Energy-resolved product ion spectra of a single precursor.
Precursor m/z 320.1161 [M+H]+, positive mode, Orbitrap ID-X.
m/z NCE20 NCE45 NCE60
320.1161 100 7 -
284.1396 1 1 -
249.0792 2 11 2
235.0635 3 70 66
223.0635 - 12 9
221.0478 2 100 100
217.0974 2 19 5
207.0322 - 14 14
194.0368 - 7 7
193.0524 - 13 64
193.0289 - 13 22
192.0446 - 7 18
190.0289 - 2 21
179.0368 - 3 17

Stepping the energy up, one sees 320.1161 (C16H19ClN3O2+) lose its lead to 221.0478 (C11H10ClN2O+).
1. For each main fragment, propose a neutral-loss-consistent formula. 235.0635 C12H12ClN2O+, 223.0635 C11H12ClN2O+, 221.0478 C11H10ClN2O+, 207.0322 C10H8ClN2O+, 193.0524 C10H10ClN2+, 179.0368 C9H8ClN2+
2. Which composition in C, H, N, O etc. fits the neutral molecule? C16H18ClN3O2
3. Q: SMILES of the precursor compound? COc1ccc2ncc(Cl)c(N(C)CC(=O)NC3CC3)c2c1
